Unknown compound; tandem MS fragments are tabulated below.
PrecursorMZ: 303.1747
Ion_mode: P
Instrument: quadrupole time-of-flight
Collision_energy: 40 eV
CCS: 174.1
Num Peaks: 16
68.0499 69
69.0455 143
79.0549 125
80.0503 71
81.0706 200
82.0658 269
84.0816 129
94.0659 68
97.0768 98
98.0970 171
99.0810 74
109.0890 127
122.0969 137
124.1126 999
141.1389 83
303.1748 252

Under [M+H]+, neutral M equals 303.1747 - 1.0073 = 302.1674 Da.
20 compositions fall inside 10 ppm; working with C14H26N2O3S (+3.3 ppm; RDBE 3).
Fragments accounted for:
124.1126 C8H14N+, loss of C6H13NO3S
122.0969 C8H12N+, loss of C6H15NO3S
109.0890 C7H11N+, loss of C7H16NO3S
98.0970 C6H12N+, loss of C8H15NO3S
84.0816 C5H10N+, loss of C9H17NO3S
82.0658 C5H8N+, loss of C9H19NO3S
81.0706 C6H9+, loss of C8H18N2O3S
Structural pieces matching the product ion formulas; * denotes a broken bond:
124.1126 *C1CN(C2CC2)CC1C
122.0969 *C1CN(C2CC2)CC1C
109.0890 *C1CN(C2CC2)CC1*
98.0970 *C(C)CN(*)C1CC1
Result: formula C14H26N2O3S, SMILES CC1CN(C2CC2)CC1NS(=O)(=O)CC1CCOCC1
